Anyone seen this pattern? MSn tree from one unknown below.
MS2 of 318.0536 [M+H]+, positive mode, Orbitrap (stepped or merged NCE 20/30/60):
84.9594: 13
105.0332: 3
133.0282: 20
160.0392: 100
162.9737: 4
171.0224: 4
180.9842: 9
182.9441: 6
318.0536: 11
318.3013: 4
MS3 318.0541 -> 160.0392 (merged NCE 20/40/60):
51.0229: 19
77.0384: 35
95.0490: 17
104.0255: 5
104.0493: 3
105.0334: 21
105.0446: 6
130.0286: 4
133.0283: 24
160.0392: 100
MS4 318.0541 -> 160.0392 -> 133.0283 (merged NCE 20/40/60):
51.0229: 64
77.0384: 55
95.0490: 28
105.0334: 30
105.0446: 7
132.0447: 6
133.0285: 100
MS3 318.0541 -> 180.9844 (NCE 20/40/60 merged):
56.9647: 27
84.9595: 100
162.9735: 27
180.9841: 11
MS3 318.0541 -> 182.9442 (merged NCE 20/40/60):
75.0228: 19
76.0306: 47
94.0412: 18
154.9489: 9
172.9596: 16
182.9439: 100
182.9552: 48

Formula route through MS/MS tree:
C14H12N3O4S+ -(C5H6N2O2S)-> C9H6NO2+ -(CHN)-> C8H5O2+
{"formula": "C14H11N3O4S", "smiles": "O=C1c2ccccc2C(=O)N1CSCc1cc(=O)[nH]c(=O)[nH]1"}
